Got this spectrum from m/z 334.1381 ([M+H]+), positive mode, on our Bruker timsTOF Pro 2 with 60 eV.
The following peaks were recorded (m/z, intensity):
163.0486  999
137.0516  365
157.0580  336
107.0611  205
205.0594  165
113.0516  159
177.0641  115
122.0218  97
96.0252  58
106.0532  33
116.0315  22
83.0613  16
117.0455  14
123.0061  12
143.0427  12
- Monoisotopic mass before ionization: 333.1300
- Predicted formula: C14H18F3N3O3
- Ion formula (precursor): C14H19F3N3O3+
- Key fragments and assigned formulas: 205.0594 C8H8F3N2O+; 177.0641 C7H8F3N2+; 163.0486 C6H6F3N2+
- The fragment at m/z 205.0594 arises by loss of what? C6H11NO2
- Structure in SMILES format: C(=O)(O)C(C)N(C(=O)CC(c1nccn1C)C(F)(F)F)C1CC1
